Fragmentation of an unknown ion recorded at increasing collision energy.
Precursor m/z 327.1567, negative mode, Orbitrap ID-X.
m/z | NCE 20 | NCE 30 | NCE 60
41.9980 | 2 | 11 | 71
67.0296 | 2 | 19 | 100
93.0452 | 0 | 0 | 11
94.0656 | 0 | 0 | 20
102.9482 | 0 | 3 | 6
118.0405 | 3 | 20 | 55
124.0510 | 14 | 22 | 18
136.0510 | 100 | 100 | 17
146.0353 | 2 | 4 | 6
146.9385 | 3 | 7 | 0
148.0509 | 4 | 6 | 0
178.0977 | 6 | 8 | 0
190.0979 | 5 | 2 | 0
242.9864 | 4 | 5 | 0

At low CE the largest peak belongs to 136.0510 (C6H6N3O-); by high CE, 67.0296 (C3H3N2-) is largest.
What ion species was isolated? [M-H]-. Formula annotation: C16H20N6O2. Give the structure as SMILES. CNC(=O)c1ccn(C2CCCN(c3ccncc3C(N)=O)C2)n1.
